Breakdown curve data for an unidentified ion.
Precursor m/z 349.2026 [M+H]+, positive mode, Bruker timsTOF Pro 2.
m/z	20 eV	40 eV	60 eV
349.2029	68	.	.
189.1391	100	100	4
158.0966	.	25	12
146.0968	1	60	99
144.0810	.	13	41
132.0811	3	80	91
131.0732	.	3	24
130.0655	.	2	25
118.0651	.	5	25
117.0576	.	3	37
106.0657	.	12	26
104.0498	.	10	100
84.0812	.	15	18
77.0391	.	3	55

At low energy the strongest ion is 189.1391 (C12H17N2+), but at high energy 104.0498 (C7H6N+) outgrows it.
What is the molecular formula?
C21H24N4O
Which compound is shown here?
3-methyl-2-[(4-phenyl-1,4-diazepan-1-yl)methyl]-3,4-dihydroquinazolin-4-one
Write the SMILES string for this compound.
n1(C)c(CN2CCCN(c3ccccc3)CC2)nc2ccccc2c1=O
